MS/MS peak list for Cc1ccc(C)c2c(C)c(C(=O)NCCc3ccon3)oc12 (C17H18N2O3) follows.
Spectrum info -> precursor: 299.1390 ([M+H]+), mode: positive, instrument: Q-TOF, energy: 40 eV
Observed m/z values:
>30%:
187.076 [C12H11O2+]
5-30%:
91.055,116.062 [C9H8+],131.086 [C10H11+]
<5%:
96.045 [C5H6NO+],115.055 [C9H7+],129.070 [C10H9+],159.081 [C11H11O+]
Collision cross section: 171.7
